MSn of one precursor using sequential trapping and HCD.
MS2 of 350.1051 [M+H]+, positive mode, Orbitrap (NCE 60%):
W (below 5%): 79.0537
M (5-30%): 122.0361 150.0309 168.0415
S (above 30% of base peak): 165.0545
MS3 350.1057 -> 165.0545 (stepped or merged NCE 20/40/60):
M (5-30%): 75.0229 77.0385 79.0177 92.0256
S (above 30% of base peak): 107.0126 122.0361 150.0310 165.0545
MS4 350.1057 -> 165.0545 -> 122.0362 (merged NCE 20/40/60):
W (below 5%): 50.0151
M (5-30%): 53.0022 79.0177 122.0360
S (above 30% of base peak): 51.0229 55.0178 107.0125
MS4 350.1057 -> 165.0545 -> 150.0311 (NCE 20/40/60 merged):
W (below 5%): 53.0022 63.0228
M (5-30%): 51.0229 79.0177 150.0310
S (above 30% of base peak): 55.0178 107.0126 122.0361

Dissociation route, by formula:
C17H20NO5S+ -(C8H11NO2S)-> C9H9O3+ -(C2H3O)-> C7H6O2+
C17H20NO5S+ -(C8H11NO2S)-> C9H9O3+ -(CH3)-> C8H6O3+
Empirical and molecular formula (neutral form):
C17H19NO5S
Top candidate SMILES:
c1c(NC(=O)c2c(OC)cccc2OC)sc(C(=O)OCC)c1C
